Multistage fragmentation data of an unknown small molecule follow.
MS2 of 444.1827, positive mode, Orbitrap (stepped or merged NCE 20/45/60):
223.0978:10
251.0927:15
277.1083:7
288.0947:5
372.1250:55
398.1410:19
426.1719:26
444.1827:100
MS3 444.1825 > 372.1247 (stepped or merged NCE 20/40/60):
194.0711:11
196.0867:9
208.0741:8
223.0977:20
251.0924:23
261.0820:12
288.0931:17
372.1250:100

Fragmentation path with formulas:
C25H23FN5O2+ -(CH9FO2)-> C24H14N5+
Adduct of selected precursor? [M+H]+. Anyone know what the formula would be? C25H22FN5O2. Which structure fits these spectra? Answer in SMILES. O=C1Cc2cc(-c3c(-c4ccc(F)cc4)nn4c(N5CCC(O)CC5)nccc34)ccc2N1.
